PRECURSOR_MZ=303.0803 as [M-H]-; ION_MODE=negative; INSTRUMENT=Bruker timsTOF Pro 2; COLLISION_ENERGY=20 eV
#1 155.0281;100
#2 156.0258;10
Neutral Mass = 304.0882
Formula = C15H16N2O3S
Rdbe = 9
Smiles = Cc1nc(C(=O)NCC(C(=O)O)c2ccccc2)c(C)s1
